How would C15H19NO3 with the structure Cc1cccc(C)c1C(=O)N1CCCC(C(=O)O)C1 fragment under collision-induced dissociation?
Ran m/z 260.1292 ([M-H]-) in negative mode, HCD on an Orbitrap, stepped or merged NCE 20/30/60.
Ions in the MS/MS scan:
High [30-100%]: 216.1387 260.1281
Mid [5-30%]: 41.9982 105.0706 148.0763
